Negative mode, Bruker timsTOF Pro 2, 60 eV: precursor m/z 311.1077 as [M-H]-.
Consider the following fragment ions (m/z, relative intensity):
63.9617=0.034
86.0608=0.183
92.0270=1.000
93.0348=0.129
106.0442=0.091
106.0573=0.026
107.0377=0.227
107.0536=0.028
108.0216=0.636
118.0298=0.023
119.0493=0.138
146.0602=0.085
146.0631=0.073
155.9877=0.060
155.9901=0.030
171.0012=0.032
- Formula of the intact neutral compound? C14H20N2O4S
- SMILES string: C1CN(C(C)=O)CCC1NS(=O)(=O)c1ccc(OC)cc1
